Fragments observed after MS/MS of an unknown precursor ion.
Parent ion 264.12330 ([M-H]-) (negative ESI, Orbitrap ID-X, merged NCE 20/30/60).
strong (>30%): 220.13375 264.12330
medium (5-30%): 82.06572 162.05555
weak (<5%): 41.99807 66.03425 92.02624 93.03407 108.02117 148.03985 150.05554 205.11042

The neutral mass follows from [M-H]- as 264.12330 + 1.0073 = 265.1306 Da.
Candidates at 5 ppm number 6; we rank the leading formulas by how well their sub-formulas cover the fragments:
C14H19NO4 -3.1 ppm, 99%
C7H16FN7O3 +2.7 ppm, 37%
C8H20N5O3P +0.8 ppm, 31%
C12H21F2NOS -2.3 ppm, 17%
C9H20ClN5O2 +0.1 ppm, 12%
The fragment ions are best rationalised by C14H19NO4 (delta -3.1 ppm, RDBE 6).
Subformula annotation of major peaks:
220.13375 C13H18NO2-, loss of carbon dioxide (CO2)
162.05555 C9H8NO2-, loss of C5H10O2
148.03985 C8H6NO2-, loss of C6H12O2
82.06572 C5H8N-, loss of C9H10O4
41.99807 CNO-, loss of C13H18O3; cyanate
Substructure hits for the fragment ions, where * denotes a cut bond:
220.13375 *C(CC(C)C)NC(=O)c1ccc(OC)cc1
162.05555 *C(*)NC(=O)c1ccc(OC)cc1
148.03985 *NC(=O)c1ccc(OC)cc1
82.06572 *NC(*)CC(C)C
Record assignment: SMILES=O(C)c1ccc(C(=O)NC(CC(C)C)C(=O)O)cc1; formula=C14H19NO4
